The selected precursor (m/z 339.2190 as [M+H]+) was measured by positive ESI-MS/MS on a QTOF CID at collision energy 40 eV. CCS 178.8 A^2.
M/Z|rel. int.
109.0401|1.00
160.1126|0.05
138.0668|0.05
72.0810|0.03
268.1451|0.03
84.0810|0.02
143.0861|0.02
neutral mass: 338.2107
precursor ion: C20H27N4O+
fragments: 268.1451 C16H18N3O+; 160.1126 C11H14N+; 138.0668 C6H8N3O+; 109.0401 C5H5N2O+; 72.0810 C4H10N+
neutral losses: C4H9N (pyrrolidine) to 268.1451
formula: C20H26N4O
rdbe: 10
groups: amide, tertiary amine, benzene ring, piperidine, pyrrolidine, pyrazole
smiles: Cc1[nH]ncc1C(=O)N1CCC(c2ccccc2)(N2CCCC2)CC1
